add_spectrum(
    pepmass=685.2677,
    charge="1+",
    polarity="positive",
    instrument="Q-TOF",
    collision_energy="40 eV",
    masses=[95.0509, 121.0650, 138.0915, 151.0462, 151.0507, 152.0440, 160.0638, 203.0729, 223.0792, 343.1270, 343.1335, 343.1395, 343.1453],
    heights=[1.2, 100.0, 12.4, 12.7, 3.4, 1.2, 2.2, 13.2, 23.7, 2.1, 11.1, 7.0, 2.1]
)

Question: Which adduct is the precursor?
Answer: [2M+H]+
Question: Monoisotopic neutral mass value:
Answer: 342.1304
Question: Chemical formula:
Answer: C15H17F3N4O2
Question: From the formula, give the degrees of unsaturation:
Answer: 8
Question: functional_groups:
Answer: urea; furan; pyrazole; trifluoromethyl
Question: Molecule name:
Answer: 3-{[1-methyl-3-(trifluoromethyl)-1H-pyrazol-4-yl]methyl}-1-(4,5,6,7-tetrahydro-1-benzofuran-4-yl)urea
Question: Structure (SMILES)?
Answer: Cn1cc(CNC(=O)NC2CCCc3occc32)c(C(F)(F)F)n1
